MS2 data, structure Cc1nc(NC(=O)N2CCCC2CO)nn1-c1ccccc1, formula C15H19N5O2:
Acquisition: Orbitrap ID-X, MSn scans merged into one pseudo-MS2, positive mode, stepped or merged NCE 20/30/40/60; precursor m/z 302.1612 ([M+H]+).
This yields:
56.0494[7.6]
65.0385[26.1]
77.0385[11.5]
84.0807[9.1]
92.0494[26.8]
95.0491[13.2]
102.0912[34.5]
105.0446[4.6]
133.0759[28.4]
134.0712[8.3]
175.0978[100.0]
201.0771[50.5]
